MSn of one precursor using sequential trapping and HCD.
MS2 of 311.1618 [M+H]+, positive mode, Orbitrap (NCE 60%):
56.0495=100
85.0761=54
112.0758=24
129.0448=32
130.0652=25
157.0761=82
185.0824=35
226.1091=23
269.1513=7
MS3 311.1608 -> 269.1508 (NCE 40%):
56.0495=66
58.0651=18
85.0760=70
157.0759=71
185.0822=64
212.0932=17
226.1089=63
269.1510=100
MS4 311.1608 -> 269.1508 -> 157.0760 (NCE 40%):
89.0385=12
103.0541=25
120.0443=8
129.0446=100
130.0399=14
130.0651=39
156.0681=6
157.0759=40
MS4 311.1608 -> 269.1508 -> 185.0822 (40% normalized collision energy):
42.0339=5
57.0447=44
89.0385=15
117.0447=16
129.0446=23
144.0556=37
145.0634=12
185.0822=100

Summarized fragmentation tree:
C16H19N6O+ -(C2H2O)-> C14H17N6+ -(C4H8N2)-> C10H9N4+
1. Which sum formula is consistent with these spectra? C16H18N6O
2. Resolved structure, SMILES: CC(=O)N1CCN(c2nn3c(C)nnc3c3ccccc23)CC1
